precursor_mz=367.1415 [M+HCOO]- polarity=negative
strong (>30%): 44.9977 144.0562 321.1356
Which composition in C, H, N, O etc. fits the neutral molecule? C18H18N4O2. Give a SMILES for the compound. COc1ccc(C(=O)NCCn2ccnc2-c2cccnc2)cc1. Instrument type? Orbitrap ID-X. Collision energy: NCE 15.
